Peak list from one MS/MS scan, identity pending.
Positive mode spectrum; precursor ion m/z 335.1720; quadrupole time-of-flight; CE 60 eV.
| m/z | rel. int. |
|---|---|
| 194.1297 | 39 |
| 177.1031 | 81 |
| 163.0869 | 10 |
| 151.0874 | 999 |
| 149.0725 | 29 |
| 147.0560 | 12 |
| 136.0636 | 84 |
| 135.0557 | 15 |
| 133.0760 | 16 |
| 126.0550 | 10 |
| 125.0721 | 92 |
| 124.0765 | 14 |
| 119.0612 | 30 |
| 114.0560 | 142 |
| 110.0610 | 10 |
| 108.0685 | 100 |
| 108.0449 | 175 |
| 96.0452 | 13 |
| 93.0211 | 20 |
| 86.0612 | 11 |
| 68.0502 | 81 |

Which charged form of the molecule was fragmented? [M+H]+. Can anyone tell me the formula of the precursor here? C16H23N4O4+. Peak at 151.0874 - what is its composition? C8H11N2O+. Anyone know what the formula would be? C16H22N4O4. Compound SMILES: COc1ccnc(N2CCN(C(=O)C3CCC(C(=O)O)N3)CC2)c1.
